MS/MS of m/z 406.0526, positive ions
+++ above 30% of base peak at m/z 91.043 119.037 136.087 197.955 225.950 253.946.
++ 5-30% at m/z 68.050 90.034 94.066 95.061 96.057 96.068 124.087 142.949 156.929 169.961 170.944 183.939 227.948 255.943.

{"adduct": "[M+H]+", "formula": "C16H16BrN5O3", "fragments": "225.950 C8H5BrNO2+; 136.087 C7H10N3+; 119.037 C5H3N4+", "groups": "amide, lactam, benzene ring, aryl bromide", "smiles": "C1Oc2cc(Br)cc(C(=O)NCc3nc(C4CC4)nn3C)c2NC1=O", "instrument": "Bruker timsTOF Pro 2", "collision_energy": "60 eV"}
